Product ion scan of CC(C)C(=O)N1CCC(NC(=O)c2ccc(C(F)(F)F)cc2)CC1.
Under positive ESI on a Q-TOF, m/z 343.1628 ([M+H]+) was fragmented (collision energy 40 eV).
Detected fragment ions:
strong (>30%): 273.121 [C13H16F3N2O+] 173.022 [C8H4F3O+] 84.080 [C5H10N+]
medium (5-30%): 256.095 [C13H13F3NO+]
weak (<5%): 228.064 [C11H9F3NO+] 190.048 [C8H7F3NO+] 145.027 [C7H4F3+] 82.065 [C5H8N+]
CCS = 183.5
